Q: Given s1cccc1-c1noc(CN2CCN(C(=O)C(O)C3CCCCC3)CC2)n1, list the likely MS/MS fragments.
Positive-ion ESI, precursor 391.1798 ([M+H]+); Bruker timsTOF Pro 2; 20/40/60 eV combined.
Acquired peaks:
70.065 ... 6 C4H8N+; 84.068 ... 2 C4H8N2+; 95.086 ... 15 C7H11+; 99.092 ... 40 C5H11N2+; 239.176 ... 100 C13H23N2O2+; 251.097 ... 6 C11H15N4OS+; 391.180 ... 15 C19H27N4O3S+
CCS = 193.0
